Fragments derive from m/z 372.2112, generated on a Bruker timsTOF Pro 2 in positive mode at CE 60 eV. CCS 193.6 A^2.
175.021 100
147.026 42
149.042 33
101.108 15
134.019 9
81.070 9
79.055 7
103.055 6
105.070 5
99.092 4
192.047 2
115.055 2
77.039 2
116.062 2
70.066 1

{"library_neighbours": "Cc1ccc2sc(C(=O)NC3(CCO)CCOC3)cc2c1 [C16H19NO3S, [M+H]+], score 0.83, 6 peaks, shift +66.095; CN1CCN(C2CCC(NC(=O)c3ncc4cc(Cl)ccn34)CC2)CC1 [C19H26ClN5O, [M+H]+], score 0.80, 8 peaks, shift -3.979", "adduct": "[M+H]+", "formula": "C21H29N3OS", "precursor_ion": "C21H30N3OS+", "groups": "amide; tertiary amine; benzene ring; piperazine; thiophene", "smiles": "Cc1cccc2cc(C(=O)NC3CCC(N4CCN(C)CC4)CC3)sc12", "name": "7-methyl-N-[(1s,4s)-4-(4-methylpiperazin-1-yl)cyclohexyl]-1-benzothiophene-2-carboxamide"}
